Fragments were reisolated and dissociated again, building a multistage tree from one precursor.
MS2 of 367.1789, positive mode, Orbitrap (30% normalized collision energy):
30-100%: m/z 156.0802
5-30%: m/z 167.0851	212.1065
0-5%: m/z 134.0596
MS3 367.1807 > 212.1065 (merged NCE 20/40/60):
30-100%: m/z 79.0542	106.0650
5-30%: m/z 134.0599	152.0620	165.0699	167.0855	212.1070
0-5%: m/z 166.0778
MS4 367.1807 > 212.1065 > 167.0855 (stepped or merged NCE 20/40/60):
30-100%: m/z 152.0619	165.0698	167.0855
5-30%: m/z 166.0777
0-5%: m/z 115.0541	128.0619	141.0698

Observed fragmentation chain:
C25H23N2O+ -(C11H9N)-> C14H14NO+ -(CH3NO)-> C13H11+
{"adduct": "[M+H]+", "formula": "C25H22N2O", "smiles": "c1ccc2c3c([nH]c2c1)CCN(C(=O)C(c1ccccc1)c1ccccc1)C3"}
